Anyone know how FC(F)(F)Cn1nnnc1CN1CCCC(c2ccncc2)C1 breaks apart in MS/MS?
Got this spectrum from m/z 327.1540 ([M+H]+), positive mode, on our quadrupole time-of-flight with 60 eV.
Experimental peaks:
Peak: 80.051 / 7.0 C5H6N+, Peak: 87.036 / 12.6, Peak: 91.055 / 7.6 C7H7+, Peak: 92.050 / 8.7 C6H6N+, Peak: 93.058 / 6.2
Peak: 104.052 / 6.0 C7H6N+, Peak: 106.066 / 24.5 C7H8N+, Peak: 110.022 / 9.0, Peak: 115.055 / 6.6 C9H7+, Peak: 117.027 / 9.6
Peak: 117.059 / 54.8, Peak: 118.066 / 42.9 C8H8N+, Peak: 120.082 / 44.0 C8H10N+, Peak: 130.066 / 100.0 C9H8N+, Peak: 132.081 / 31.9 C9H10N+
Peak: 137.033 / 39.0, Peak: 144.082 / 20.1 C10H10N+, Peak: 146.097 / 12.5 C10H12N+, Peak: 147.093 / 7.5 C9H11N2+
